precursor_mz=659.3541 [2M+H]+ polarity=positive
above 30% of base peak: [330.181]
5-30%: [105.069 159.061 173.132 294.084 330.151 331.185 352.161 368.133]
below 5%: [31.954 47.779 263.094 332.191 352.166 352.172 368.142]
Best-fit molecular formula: C18H23N3O3. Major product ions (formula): 330.181 C18H24N3O3+, 173.132 C13H17+, 105.069 C8H9+. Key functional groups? amide, benzene ring, piperidine. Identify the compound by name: 5-methyl-3-{2-[3-methyl-2-(4-methylphenyl)piperidin-1-yl]-2-oxoethyl}-2,3-dihydro-1,3,4-oxadiazol-2-one. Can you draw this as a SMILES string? Cc1ccc(C2C(C)CCCN2C(=O)Cn2nc(C)oc2=O)cc1. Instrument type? Bruker timsTOF Pro 2. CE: stepped 20/40/60 eV. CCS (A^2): 244.8.
